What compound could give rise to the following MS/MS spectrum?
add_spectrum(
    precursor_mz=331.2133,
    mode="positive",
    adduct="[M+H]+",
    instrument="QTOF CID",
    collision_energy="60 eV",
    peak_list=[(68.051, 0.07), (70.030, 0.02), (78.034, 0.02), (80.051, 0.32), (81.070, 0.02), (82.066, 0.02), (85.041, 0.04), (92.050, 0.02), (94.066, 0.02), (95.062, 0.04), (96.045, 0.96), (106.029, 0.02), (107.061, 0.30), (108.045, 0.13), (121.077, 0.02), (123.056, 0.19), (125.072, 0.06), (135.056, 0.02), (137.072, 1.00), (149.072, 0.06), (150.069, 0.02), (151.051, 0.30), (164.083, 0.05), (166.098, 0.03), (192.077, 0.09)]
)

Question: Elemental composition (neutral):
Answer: C18H26N4O2
Question: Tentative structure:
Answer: COc1ncnc2c1CN(C(=O)NC1CC1C1CCCCC1)CC2
